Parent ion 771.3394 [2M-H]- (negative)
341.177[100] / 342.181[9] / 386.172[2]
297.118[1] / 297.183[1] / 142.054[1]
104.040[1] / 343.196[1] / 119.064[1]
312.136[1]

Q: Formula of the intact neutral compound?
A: C23H22N4O2
Q: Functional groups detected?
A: carboxylic acid; tertiary amine; nitrile; benzene ring; pyridine
Q: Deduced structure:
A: CCN1CC(=Cc2cc(C#N)n(C)c2C)c2nc3ccccc3c(C(=O)O)c2C1
Q: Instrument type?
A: Bruker timsTOF Pro 2
Q: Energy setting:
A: 60 eV
Q: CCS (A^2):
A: 276.5
